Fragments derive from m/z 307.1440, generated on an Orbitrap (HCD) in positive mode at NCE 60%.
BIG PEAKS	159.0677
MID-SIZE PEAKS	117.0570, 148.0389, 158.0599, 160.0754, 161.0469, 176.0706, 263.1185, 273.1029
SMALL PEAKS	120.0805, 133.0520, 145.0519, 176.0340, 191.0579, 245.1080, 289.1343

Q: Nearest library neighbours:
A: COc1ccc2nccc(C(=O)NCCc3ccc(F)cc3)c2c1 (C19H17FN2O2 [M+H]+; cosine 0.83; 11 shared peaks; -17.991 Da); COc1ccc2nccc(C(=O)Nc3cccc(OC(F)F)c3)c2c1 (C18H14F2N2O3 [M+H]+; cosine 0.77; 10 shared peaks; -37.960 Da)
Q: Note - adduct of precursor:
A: [M+H]+
Q: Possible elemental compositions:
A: C19H18N2O2 (-0.3 ppm), C10H20FN6O2P (-0.7 ppm), C13H23ClF4O (-2.1 ppm), C14H19ClN6 (+2.5 ppm), C16H19FN2O3 (-4.1 ppm); 17 CHNOPSFCl formulas within 5 ppm
Q: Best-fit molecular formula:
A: C19H18N2O2
Q: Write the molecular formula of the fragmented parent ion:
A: C19H19N2O2+
Q: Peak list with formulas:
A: 273.1029 C18H13N2O+, 263.1185 C17H15N2O+, 245.1080 C17H13N2+, 160.0754 C10H10NO+, 159.0677 C10H9NO+, 158.0599 C10H8NO+, 145.0519 C9H7NO+, 117.0570 C8H7N+
Q: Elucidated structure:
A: CCc1ccccc1NC(=O)c1ccnc2ccc(OC)cc12
